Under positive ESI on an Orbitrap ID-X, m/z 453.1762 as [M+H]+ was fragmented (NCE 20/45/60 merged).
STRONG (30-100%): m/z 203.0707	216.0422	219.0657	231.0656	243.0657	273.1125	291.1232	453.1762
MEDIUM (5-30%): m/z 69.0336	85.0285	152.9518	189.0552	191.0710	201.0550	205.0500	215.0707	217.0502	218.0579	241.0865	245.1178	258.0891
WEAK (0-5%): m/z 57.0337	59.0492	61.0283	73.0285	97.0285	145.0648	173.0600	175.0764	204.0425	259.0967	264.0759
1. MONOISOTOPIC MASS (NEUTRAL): 452.1682
2. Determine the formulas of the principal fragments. 291.1232 C16H19O5+, 243.0657 C14H11O4+, 231.0656 C13H11O4+
3. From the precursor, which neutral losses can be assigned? C6H10O5 (an anhydrohexose) to 291.1232
4. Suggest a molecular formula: C22H28O10
5. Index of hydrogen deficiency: 9
6. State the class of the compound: Organoheterocyclic compounds > Benzopyrans > 1-benzopyrans
7. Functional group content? alcohol, methoxy, glycoside, benzene ring
8. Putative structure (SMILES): COc1c2c(cc3oc(C)cc(=O)c13)OC(C(C)(C)OC1OC(CO)C(O)C(O)C1O)C2
9. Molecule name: 5-O-Methylvisammioside
